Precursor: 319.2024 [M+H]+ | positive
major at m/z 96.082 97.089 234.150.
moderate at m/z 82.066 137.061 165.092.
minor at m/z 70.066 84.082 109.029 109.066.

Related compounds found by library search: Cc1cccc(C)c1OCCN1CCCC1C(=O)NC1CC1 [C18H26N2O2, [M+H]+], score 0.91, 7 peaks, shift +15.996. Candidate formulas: C11H26N8OS (+0.3 ppm), C18H26N2O3 (+2.5 ppm), C12H27N6O2P (+5.7 ppm), C13H26F4N2O2 (+6.5 ppm), C13H24F2N6O (-8.9 ppm); 17 CHNOPSFCl formulas within 10 ppm. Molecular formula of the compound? C18H26N2O3. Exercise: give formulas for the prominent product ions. 234.150 C14H20NO2+, 165.092 C10H13O2+, 137.061 C8H9O2+, 97.089 C6H11N+, 96.082 C6H10N+, 84.082 C5H10N+, 82.066 C5H8N+. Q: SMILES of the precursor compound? CCOc1ccc(OCCN2CCCC2C(=O)NC2CC2)cc1. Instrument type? Bruker timsTOF Pro 2. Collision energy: 40 eV. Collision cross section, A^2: 182.3.
